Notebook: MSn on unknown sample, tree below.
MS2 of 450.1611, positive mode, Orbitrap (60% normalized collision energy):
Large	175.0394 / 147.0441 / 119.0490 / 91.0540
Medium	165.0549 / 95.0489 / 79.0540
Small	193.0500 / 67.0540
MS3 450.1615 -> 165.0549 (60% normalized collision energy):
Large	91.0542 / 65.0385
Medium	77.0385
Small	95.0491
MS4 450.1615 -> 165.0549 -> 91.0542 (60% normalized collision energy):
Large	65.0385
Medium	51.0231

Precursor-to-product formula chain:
C18H28NO12+ -(C9H19NO9)-> C9H9O3+ -(C2H2O3)-> C7H7+
Question: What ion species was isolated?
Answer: [M+NH4]+
Question: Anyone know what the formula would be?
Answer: C18H24O12
Question: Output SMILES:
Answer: CC(=O)OCC1=CC(O)C2C(C(=O)O)=COC(OC3OC(CO)C(O)C(O)C3O)C12
Question: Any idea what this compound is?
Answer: Asperulosidic acid
Question: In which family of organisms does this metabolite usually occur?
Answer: Rubiaceae
